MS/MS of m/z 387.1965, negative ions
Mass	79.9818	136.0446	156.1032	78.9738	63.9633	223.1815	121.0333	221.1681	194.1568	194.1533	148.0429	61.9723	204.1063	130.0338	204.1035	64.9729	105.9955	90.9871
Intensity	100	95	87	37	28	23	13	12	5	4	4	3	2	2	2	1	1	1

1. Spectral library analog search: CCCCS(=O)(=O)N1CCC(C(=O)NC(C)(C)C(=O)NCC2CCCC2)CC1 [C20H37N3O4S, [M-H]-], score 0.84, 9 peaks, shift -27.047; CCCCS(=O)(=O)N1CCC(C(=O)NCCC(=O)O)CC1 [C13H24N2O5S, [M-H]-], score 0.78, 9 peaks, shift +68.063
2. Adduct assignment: [M-H]-
3. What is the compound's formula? C18H32N2O5S
4. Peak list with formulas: 156.1032 C8H14NO2-; 136.0446 C4H10NO2S-; 79.9818 H2NO2S-
5. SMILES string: CCCCS(=O)(=O)N1CCC(C(=O)NC2(C(=O)O)CCC(C)CC2)CC1
6. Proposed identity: 1-[1-(butane-1-sulfonyl)piperidine-4-amido]-4-methylcyclohexane-1-carboxylic acid
7. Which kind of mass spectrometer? Bruker timsTOF Pro 2
8. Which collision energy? 60 eV
9. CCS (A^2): 192.3
